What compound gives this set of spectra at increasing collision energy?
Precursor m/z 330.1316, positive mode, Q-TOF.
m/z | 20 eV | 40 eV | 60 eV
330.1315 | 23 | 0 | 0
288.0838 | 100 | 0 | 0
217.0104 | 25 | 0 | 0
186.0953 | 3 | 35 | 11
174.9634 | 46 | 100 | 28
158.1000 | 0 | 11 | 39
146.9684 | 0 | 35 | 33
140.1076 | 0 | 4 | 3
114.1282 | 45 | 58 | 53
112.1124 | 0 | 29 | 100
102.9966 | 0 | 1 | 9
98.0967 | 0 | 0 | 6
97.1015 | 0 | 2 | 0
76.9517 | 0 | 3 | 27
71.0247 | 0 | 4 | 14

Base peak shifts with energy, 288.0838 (C11H18N3O2S2+) first, then 112.1124 (C7H14N+) at the top of the ramp.
{"adduct": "[M+H]+", "fragments": "288.0838 C11H18N3O2S2+, 217.0104 C7H9N2O2S2+, 186.0953 C9H16NOS+, 174.9634 C4H3N2O2S2+, 158.1000 C8H16NS+, 146.9684 C3H3N2OS2+, 114.1282 C7H16N+, 112.1124 C7H14N+", "formula": "C14H23N3O2S2", "smiles": "CC(C)Oc1nnc(SCC(=O)N2CCCCCCC2)s1"}
